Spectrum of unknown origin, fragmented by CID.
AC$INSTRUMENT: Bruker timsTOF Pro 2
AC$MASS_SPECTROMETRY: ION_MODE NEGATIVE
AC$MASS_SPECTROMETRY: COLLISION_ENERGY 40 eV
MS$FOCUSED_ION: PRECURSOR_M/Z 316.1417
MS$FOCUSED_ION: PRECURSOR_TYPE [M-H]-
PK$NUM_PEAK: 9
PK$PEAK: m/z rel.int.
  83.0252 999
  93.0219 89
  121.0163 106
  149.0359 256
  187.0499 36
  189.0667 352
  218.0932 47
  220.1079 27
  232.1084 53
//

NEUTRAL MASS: 317.1488
PRECURSOR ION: C15H18N5O3-
FRAGMENTS: 232.1084 C12H14N3O2-; 218.0932 C11H12N3O2-; 189.0667 C10H9N2O2-; 149.0359 C7H5N2O2-; 83.0252 C3H3N2O-
FORMULA: C15H19N5O3
RDBE: 9
GROUPS: amide; phenol; tertiary amine; pyridine; pyrrolidine
SMILES: Cc1nc(CN(C)C2CCN(C(=O)c3ccc(O)nc3)C2)no1
NAME: 5-(3-{methyl[(5-methyl-1,2,4-oxadiazol-3-yl)methyl]amino}pyrrolidine-1-carbonyl)pyridin-2-ol
